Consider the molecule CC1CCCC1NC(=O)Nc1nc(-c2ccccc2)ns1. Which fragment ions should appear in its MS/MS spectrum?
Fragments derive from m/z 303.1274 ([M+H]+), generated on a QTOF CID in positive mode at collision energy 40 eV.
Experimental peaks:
75.0017/74 104.0503/186 136.0222/999 151.0334/62 178.0440/738[C8H8N3S+]
